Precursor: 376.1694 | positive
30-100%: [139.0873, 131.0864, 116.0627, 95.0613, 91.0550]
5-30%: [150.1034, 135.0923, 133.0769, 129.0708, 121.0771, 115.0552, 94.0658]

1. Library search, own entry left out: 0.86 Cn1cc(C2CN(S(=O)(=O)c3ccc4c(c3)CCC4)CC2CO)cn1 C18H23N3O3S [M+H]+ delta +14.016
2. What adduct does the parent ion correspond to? [M+H]+
3. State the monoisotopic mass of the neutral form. 375.1617
4. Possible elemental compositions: C19H25N3O3S (+1.2 ppm), C10H30N7O2PS2 (-5.0 ppm), C21H26ClNO3 (+5.3 ppm), C13H30NO9P (-9.8 ppm); 82 CHNOPSFCl formulas within 10 ppm
5. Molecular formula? C19H25N3O3S
6. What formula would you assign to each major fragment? 139.0873 C7H11N2O+; 131.0864 C10H11+; 129.0708 C10H9+; 121.0771 C7H9N2+; 116.0627 C9H8+; 115.0552 C9H7+; 95.0613 C5H7N2+; 91.0550 C7H7+
7. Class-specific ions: 91.0550 = benzyl/tropylium
8. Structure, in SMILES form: c1cc(S(=O)(=O)N2CC(CO)C(c3cnn(C)c3)C2)cc2c1CCCC2
9. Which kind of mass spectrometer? Bruker timsTOF Pro 2
10. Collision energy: 60 eV
11. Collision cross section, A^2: 197.1
